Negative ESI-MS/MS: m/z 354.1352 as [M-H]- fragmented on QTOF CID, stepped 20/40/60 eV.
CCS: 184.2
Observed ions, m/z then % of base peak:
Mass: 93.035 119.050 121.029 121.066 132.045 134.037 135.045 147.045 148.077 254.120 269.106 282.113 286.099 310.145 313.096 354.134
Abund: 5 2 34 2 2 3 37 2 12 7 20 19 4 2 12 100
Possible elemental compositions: C13H21N7O3S (-0.5 ppm), C20H21NO5 (+1.4 ppm), C9H20F2N9O2P (-5.9 ppm), C9H22F4N5O3P (+8.0 ppm); 63 CHNOPSFCl formulas within 10 ppm
Elemental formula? C20H21NO5
Proposed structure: O=C(CCc1ccc2c(c1)OCCCO2)NCc1cccc(C(=O)O)c1
Name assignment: 3-{[3-(3,4-dihydro-2H-1,5-benzodioxepin-7-yl)propanamido]methyl}benzoic acid
